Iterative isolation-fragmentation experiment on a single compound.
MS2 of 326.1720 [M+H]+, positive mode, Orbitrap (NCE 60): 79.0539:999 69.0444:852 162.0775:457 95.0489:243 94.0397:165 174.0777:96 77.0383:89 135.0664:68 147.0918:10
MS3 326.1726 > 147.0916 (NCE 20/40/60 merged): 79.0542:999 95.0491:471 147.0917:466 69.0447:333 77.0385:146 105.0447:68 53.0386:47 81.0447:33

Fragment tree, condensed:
C16H20N7O+ -(C7H9N5O)-> C9H11N2+
Formula	C16H19N7O
Smiles	OC1CC(Cn2cccn2)CC1Nc1nccc(-n2ccnc2)n1
